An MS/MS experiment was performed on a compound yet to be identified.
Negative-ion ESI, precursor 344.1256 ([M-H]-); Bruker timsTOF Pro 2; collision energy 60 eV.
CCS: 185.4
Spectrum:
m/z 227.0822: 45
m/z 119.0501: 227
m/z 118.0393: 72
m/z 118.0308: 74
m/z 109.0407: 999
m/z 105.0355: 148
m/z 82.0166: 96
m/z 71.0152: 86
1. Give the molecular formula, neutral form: C17H19N3O5
2. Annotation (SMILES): COc1ccccc1CC(CNC(=O)c1ccc(=O)n(C)n1)C(=O)O
3. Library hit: 2-[(2-methoxyphenyl)methyl]-3-[(1-methyl-6-oxo-1,6-dihydropyridazin-3-yl)formamido]propanoic acid
